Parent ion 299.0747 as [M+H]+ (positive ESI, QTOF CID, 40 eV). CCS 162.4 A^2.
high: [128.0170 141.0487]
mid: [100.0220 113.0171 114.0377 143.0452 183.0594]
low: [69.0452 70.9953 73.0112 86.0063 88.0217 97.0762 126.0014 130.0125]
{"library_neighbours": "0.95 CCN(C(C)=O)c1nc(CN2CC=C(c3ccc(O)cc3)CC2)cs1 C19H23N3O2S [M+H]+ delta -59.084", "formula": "C10H14N6OS2", "fragments": "183.0594 C8H11N2OS+; 141.0487 C6H9N2S+; 113.0171 C4H5N2S+; 100.0220 C4H6NS+", "smiles": "CCN(C(C)=O)c1nc(CSc2nnc(N)[nH]2)cs1"}
